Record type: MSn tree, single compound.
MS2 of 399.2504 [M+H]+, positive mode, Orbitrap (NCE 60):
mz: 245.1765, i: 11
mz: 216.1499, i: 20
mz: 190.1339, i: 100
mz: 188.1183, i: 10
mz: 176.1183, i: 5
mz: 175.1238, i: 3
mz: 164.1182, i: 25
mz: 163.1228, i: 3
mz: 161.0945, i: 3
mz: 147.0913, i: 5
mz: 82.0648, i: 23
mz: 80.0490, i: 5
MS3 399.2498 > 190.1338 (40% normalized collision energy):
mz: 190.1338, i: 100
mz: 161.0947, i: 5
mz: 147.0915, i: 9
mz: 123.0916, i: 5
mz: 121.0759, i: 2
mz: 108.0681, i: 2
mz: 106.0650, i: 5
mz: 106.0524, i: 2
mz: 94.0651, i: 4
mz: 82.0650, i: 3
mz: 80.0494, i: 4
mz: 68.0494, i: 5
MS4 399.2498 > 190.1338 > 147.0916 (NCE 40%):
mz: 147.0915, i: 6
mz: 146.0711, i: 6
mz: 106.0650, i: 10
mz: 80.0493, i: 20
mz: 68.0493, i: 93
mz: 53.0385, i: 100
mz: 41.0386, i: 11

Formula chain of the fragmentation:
C21H31N6O2+ -(C10H15N3O2)-> C11H16N3+ -(C2H5N)-> C9H11N2+
- State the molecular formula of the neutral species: C21H30N6O2
- Candidate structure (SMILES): Cc1nc(C2CC2)nc(N2CCN(Cc3nnc(C4CCOCC4)o3)CC2)c1C
